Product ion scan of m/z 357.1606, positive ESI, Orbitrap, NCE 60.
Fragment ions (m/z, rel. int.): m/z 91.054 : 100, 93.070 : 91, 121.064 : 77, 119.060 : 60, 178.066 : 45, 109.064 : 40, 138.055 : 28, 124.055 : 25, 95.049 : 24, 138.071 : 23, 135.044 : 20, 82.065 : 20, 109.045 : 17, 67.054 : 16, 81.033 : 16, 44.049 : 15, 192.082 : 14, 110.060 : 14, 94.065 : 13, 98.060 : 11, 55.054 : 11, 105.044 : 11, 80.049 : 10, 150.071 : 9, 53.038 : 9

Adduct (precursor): [M+H]+
Elemental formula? C20H21FN2O3
Which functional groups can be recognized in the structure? amide; lactam; benzene ring; aryl fluoride
Structure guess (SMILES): Cc1ccc(OCC(=O)NCC2CC(=O)N(c3ccc(F)cc3)C2)cc1
